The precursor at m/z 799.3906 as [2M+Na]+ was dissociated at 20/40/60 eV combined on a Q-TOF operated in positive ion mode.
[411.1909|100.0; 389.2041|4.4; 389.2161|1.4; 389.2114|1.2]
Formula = C21H28N2O5
Precursor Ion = C42H56N4NaO10+
